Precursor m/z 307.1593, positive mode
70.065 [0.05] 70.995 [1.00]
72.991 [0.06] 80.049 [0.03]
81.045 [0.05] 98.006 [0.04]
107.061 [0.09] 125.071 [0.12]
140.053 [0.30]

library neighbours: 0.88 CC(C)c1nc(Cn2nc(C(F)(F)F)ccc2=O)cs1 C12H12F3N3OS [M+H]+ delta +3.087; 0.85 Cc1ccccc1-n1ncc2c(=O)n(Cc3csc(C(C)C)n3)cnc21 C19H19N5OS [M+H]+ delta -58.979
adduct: [M+H]+
formula: C15H22N4OS
fragments: 140.053 C7H10NS+, 125.071 C6H9N2O+, 107.061 C6H7N2+, 81.045 C4H5N2+, 70.065 C4H8N+
smiles: CC(C)c1nc(CN2CCOC(Cn3cccn3)C2)cs1
instrument: Bruker timsTOF Pro 2
collision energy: 60 eV
ccs: 167.3
